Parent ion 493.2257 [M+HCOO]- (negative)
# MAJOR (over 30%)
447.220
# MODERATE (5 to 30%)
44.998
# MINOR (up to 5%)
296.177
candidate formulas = C26H29FN4O2 (+0.1 ppm), C12H33ClN10O6 (+0.4 ppm), C18H31ClF2N8O (-0.5 ppm), C17H35ClF2N4O5 (+2.4 ppm); 73 CHNOPSFCl formulas within 5 ppm
formula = C26H29FN4O2
smiles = CC(C)c1nc2c(c(=O)n1CC(=O)NCc1ccc(F)cc1)CCN(Cc1ccccc1)C2
instrument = Orbitrap ID-X
collision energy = NCE 15
